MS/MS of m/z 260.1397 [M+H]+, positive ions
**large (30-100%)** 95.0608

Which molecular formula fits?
C14H17N3O2
Which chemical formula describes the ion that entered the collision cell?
C14H18N3O2+
Degree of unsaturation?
8
What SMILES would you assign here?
CN(Cc1cnn(C)c1)Cc1ccccc1C(=O)O
Instrument:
Bruker timsTOF Pro 2
Collision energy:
40 eV
CCS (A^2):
157.1
